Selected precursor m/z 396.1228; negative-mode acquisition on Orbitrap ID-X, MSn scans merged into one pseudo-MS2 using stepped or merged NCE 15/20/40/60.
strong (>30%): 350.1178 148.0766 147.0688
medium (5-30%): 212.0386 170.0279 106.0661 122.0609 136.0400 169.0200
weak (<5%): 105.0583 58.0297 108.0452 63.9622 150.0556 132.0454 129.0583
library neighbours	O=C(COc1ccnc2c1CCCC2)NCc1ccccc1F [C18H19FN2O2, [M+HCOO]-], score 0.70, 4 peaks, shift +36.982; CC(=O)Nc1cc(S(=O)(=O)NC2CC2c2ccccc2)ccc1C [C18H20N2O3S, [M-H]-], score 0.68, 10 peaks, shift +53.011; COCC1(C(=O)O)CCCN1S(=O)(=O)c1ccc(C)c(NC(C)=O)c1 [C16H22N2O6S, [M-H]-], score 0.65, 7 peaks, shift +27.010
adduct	[M+HCOO]-
formula	C16H21N3O4S
fragments	350.1178 C16H20N3O4S-; 212.0386 C9H10NO3S-; 170.0279 C7H8NO2S-; 169.0200 C7H7NO2S-; 148.0766 C9H10NO-; 147.0688 C9H9NO-; 122.0609 C7H8NO-; 106.0661 C7H8N-
groups	amide, lactam, sulfonamide, benzene ring, piperazine
smiles	CC(=O)Nc1cc(S(=O)(=O)N2CCN(C3CC3)C(=O)C2)ccc1C
